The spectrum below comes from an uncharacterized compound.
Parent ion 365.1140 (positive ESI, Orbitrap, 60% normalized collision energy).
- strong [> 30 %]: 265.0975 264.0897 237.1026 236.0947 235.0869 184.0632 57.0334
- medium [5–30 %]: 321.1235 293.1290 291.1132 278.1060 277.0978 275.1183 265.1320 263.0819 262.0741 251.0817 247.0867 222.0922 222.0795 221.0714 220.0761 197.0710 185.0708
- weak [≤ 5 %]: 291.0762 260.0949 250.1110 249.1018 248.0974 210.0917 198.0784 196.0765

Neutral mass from [M+H]+: 365.1140 - 1.0073 = 364.1067 Da.
Q: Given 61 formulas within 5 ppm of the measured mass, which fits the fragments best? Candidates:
C13H16N8O3S +0.3 ppm, 95%
C13H21F4O5P +1.2 ppm, 94%
C20H16N2O5 +2.2 ppm, 98%
Anyone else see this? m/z 275.1183 fits C18H15N2O+ from C20H16N2O5 but nothing from C13H16N8O3S.
Final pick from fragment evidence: C20H16N2O5, at +2.2 ppm, RDBE 14.
Assigned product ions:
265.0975 C16H13N2O2+, loss of C4H4O3
264.0897 C16H12N2O2+, loss of C4H5O3
237.1026 C15H13N2O+, loss of C5H4O4
236.0947 C15H12N2O+, loss of C5H5O4
235.0869 C15H11N2O+, loss of C5H6O4
Answer: C20H16N2O5, O=C1OCc2c(cc3n(c2=O)Cc2cc4c(O)cccc4nc2-3)C1(O)CC
